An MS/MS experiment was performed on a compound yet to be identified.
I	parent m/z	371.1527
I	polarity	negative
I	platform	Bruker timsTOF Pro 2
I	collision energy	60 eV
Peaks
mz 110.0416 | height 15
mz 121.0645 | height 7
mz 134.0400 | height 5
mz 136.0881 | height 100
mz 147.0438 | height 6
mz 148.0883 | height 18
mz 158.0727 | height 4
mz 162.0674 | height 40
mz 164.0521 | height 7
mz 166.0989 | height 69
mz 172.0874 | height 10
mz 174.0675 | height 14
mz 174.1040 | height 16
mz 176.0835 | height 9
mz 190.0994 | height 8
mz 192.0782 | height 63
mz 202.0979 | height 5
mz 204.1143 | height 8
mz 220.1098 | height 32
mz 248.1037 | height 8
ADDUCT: [M-H]-
FORMULA: C19H21FN4O3
SMILES: O=C(Nc1cc(C2CCOCC2)[nH]n1)C1CC(=O)N(c2ccc(F)cc2)C1
NAME: 1-(4-fluorophenyl)-N-[5-(oxan-4-yl)-1H-pyrazol-3-yl]-5-oxopyrrolidine-3-carboxamide
